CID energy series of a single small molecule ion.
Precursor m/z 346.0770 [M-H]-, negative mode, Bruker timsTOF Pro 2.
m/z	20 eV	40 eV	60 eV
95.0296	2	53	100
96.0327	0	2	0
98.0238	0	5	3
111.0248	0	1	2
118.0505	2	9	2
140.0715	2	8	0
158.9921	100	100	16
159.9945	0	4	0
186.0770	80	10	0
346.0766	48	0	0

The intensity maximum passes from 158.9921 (C6H4FO2S-) at low energy to 95.0296 (C6H4F-) at high energy.
{"formula": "C14H18FNO6S", "smiles": "C(=O)(O)C(C)(O)CNC(=O)CC(C)S(=O)(=O)c1ccc(F)cc1"}
